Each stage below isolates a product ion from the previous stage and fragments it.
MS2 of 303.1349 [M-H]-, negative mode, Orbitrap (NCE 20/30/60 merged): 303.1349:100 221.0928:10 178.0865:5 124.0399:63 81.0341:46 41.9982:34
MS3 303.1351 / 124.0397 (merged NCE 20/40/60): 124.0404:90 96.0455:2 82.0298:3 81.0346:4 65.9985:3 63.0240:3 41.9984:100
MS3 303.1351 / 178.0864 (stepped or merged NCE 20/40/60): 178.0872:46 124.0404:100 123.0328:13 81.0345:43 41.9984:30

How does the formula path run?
C16H19N2O4-, minus C10H13NO2 gives C6H6NO2-
C16H19N2O4-, minus C6H7NO2 gives C10H12NO2-
- Write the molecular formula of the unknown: C16H20N2O4
- What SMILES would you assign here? c1(C)occc1C(=O)NCCCCNC(=O)c1ccoc1C
